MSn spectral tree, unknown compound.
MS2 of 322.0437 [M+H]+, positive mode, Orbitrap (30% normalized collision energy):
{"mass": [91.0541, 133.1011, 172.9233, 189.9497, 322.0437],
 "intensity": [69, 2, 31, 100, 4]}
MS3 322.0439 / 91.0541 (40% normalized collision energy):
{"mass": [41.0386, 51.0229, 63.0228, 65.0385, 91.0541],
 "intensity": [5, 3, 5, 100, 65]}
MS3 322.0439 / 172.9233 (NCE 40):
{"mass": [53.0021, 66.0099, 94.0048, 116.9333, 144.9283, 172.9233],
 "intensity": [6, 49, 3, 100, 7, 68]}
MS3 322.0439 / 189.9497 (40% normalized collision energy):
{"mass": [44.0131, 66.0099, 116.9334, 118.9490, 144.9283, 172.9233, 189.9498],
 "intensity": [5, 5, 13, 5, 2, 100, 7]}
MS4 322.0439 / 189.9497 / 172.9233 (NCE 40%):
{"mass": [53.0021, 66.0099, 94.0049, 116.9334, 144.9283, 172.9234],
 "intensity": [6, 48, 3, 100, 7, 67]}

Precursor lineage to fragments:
C15H17BrNO2+, minus C8H10BrNO2 gives C7H7+
C15H17BrNO2+, minus C10H15N gives C5H2BrO2+
C15H17BrNO2+, minus C10H12 gives C5H5BrNO2+, minus H3N gives C5H2BrO2+
formula	C15H16BrNO2
smiles	CC(CCc1ccccc1)NC(=O)c1ccc(Br)o1
